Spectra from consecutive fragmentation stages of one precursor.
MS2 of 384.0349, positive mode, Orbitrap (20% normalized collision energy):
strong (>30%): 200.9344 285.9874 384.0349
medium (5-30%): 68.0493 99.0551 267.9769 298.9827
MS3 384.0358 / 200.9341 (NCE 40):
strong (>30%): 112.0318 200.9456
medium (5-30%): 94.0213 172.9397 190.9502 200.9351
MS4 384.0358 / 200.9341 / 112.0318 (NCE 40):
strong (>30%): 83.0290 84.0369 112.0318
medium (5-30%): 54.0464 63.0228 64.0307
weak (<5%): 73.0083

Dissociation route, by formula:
C15H16BrFN3O3+, minus C8H13N3O2 gives C7H3BrFO+
1. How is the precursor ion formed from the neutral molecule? [M+H]+
2. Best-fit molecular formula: C15H15BrFN3O3
3. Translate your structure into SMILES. CCc1nnc(C2CC(O)CN2C(=O)c2cc(F)cc(Br)c2)o1
4. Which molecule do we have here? (3R,5R)-1-(3-bromo-5-fluorobenzoyl)-5-(5-ethyl-1,3,4-oxadiazol-2-yl)pyrrolidin-3-ol
